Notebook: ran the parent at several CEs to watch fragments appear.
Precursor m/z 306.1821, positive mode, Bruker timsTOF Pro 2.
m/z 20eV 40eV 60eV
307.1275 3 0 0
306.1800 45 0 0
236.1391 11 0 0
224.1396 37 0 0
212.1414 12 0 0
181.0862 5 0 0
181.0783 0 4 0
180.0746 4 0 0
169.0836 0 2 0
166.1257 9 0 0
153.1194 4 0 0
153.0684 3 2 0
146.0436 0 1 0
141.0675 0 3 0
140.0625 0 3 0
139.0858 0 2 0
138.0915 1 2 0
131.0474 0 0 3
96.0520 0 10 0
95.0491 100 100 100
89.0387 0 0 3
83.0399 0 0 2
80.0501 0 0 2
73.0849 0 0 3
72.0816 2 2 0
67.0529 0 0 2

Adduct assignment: [M+H]+
MS2 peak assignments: 236.1391 C12H18N3O2+, 224.1396 C11H18N3O2+, 95.0491 C6H7O+
From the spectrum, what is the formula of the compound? C16H23N3O3
Canonical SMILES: c1(=O)cc(CN(Cc2ccc(C)o2)C(C)C)n(C)c(=O)n1C
